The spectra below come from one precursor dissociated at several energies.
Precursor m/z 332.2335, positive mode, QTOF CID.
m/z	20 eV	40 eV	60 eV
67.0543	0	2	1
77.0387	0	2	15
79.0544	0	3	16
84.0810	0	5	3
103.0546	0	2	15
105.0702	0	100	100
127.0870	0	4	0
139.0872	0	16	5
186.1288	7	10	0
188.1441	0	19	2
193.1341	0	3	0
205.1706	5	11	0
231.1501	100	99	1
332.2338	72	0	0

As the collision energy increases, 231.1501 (C14H19N2O+) gives way to 105.0702 (C8H9+) as the dominant ion.
{"adduct": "[M+H]+", "formula": "C19H29N3O2", "smiles": "O=C(NCC1CCN(CCc2ccccc2)C1)NCC1(O)CCC1"}
